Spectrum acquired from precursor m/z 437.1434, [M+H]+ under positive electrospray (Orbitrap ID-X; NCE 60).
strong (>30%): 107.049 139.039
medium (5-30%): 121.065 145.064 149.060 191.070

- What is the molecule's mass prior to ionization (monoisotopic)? 436.1369
- Which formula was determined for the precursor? C21H25O10+
- Can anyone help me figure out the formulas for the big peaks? 191.070 C11H11O3+, 149.060 C9H9O2+, 139.039 C7H7O3+, 121.065 C8H9O+, 107.049 C7H7O+
- What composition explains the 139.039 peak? C7H7O3+
- Name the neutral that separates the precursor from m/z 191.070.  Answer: C10H14O7
- Fingerprint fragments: 107.049 = hydroxybenzyl
- Give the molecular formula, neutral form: C21H24O10
- DBE: 10
- Compound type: Phenylpropanoids and polyketides > Flavonoids > Flavonoid glycosides
- Biosynthetic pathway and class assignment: Shikimates and Phenylpropanoids; Flavonoids; Flavan-3-ols
- Which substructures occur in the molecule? phenol; alcohol; glycoside; benzene ring
- Resolved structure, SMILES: OCC1OC(Oc2cc(O)c3c(c2)OC(c2ccc(O)cc2)C(O)C3)C(O)C(O)C1O
- Found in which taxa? Wisteria floribunda
